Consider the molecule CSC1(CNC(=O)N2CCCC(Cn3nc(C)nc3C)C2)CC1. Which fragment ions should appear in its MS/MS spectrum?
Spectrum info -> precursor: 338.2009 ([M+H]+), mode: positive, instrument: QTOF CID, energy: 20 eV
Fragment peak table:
TALL: 195.1609; 221.1402; 338.2016. MEDIUM: 98.0965; 241.1372. SHORT: 290.1980.
